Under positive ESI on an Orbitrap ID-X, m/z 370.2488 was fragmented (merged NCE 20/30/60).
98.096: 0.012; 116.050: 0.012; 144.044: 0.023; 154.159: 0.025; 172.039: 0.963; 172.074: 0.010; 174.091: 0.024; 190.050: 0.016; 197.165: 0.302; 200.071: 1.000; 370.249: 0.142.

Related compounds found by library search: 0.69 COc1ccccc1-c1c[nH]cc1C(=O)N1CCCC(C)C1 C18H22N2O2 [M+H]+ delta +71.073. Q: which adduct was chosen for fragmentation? [M+H]+. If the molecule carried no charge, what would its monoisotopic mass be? 369.2416. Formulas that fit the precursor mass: C22H31N3O2 (-0.3 ppm), C13H33FN7O2P (-0.6 ppm), C19H35ClF3N (+1.4 ppm), C14H35N5O4S (+1.5 ppm); 14 CHNOPSFCl formulas within 5 ppm. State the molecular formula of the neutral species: C22H31N3O2. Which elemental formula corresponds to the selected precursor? C22H32N3O2+. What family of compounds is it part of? Organoheterocyclic compounds > Indoles and derivatives > Indolecarboxylic acids and derivatives. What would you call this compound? Piboserod. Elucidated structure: CCCCN1CCC(CNC(=O)c2c3n(c4ccccc24)CCCO3)CC1.
